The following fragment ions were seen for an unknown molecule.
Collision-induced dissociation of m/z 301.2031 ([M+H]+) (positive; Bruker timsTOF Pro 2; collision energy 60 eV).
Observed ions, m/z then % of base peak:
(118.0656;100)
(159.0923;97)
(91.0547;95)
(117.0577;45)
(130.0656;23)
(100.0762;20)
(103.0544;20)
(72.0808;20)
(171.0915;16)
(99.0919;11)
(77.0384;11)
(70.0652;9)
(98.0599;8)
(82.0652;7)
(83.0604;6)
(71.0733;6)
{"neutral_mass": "300.1950", "precursor_ion": "C17H25N4O+", "fragments": "171.0915 C11H11N2+, 159.0923 C10H11N2+, 100.0762 C5H10NO+, 99.0919 C5H11N2+, 98.0599 C5H8NO+, 77.0384 C6H5+, 72.0808 C4H10N+, 70.0652 C4H8N+", "diagnostic_ions": "77.0384 = phenyl, 70.0652 = pyrrolinium (proline/pyrrolidine immonium)", "formula": "C17H24N4O", "rdbe": "8", "groups": "alcohol; tertiary amine; benzene ring; pyrrolidine; imidazole", "smiles": "Cc1ncc(CN2CC(O)C(N(C)C)C2)n1-c1ccccc1"}
